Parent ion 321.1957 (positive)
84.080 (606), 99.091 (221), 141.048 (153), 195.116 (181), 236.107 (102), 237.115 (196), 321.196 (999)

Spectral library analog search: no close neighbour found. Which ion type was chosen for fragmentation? [M+H-H2O]+. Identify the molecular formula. C21H26N2O2. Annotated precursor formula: C21H25N2O+. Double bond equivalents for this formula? 10. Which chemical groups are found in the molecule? amide, alcohol, benzene ring, piperidine. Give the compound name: 2-hydroxy-2,2-bis(3-methylphenyl)-N-(1-piperidinyl)acetamide. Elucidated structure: C1CCCCN1NC(=O)C(O)(c1cccc(C)c1)c1cccc(C)c1. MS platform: Orbitrap ID-X. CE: 20% (normalized).
